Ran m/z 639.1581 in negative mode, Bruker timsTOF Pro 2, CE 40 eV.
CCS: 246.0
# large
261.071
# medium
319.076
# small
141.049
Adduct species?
[2M-H]-
Enter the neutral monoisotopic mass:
320.0831
Which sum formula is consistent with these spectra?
C15H16N2O4S
Annotated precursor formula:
C30H31N4O8S2-
Fragment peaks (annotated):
141.049 C6H9N2S-
Double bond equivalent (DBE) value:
9
Deduced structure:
CCN(C(=O)c1ccc(OCC(=O)O)cc1)c1nc(C)cs1
